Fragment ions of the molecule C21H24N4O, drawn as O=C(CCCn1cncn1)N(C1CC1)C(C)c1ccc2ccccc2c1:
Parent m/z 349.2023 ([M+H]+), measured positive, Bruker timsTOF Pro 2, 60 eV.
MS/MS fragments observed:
77.039	51	C6H5+
84.044	115	C4H6NO+
115.055	180
126.092	445	C7H12NO+
127.054	189	C10H7+
128.062	133	C10H8+
129.070	205	C10H9+
152.062	37	C12H8+
153.070	488	C12H9+
154.078	286	C12H10+
155.086	999	C12H11+
